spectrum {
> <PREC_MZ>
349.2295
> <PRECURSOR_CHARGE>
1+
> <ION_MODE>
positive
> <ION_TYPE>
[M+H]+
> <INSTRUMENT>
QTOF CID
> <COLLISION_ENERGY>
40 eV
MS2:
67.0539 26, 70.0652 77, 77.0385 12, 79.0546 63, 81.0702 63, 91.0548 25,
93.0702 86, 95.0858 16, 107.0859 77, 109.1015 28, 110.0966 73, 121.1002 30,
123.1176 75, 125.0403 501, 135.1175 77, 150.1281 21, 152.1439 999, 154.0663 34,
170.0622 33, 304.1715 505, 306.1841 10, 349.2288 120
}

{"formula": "C20H29FN2O2", "smiles": "CN(C)C1CCC2(CC1)CCN(C(=O)Cc1ccc(O)c(F)c1)CC2", "name": "1-[9-(dimethylamino)-3-azaspiro[5.5]undecan-3-yl]-2-(3-fluoro-4-hydroxyphenyl)ethan-1-one"}
